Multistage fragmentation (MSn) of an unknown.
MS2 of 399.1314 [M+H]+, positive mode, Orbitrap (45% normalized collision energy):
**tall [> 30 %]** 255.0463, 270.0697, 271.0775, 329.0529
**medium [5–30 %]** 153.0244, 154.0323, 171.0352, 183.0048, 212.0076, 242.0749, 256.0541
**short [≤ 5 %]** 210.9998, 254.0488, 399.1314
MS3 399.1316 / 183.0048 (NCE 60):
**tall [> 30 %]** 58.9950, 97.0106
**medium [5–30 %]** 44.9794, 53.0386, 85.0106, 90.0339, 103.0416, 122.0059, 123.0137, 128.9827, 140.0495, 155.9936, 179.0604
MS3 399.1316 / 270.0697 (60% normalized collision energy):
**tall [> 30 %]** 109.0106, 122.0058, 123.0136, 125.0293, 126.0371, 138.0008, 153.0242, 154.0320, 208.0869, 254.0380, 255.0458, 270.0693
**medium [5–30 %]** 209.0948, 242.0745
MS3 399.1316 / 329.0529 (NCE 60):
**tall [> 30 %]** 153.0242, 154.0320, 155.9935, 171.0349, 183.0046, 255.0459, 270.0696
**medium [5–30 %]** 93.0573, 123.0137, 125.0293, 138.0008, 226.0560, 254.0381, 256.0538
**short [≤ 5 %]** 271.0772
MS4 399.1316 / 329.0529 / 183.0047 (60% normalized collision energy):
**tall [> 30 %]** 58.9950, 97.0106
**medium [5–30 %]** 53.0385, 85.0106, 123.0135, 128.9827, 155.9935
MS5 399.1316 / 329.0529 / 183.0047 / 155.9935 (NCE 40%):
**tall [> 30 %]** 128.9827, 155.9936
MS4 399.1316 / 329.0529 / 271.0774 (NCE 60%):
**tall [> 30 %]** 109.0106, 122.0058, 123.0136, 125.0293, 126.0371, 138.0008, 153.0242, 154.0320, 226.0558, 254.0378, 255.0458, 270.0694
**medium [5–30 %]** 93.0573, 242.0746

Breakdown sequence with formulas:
C20H23N4OS2+, minus C5H10 gives C15H13N4OS2+
Question: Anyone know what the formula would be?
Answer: C20H22N4OS2
Question: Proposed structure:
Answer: CCCCCSc1nnc2n(-c3ccccc3)c(=O)c3c(C)c(C)sc3n12
